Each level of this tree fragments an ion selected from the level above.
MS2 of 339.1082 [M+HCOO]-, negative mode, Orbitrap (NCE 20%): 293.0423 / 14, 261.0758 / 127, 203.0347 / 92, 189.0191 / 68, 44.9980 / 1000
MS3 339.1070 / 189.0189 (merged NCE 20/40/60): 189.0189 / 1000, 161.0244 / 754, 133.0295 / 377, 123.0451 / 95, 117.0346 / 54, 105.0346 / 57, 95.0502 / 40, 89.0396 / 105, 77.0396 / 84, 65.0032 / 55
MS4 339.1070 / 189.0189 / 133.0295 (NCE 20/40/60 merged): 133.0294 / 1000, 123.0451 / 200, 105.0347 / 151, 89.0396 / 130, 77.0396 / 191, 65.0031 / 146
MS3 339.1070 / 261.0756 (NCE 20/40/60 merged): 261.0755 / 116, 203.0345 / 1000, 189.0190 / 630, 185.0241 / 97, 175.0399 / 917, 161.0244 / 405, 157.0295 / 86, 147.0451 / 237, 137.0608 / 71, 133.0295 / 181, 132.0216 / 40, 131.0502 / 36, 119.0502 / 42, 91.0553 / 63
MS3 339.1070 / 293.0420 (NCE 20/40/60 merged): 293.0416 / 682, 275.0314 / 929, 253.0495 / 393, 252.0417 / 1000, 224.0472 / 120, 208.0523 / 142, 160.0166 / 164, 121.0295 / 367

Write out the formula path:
C16H19O8-, minus C6H14O4 gives C10H5O4-, minus C2O2 gives C8H5O2-
C16H19O8-, minus C2H6O3 gives C14H13O5-
Q: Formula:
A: C15H18O6
Q: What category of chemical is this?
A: Phenylpropanoids and polyketides > Coumarins and derivatives
Q: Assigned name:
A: Angelitriol
Q: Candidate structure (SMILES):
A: COc1cc2oc(=O)ccc2cc1C(O)C(O)C(C)(C)O
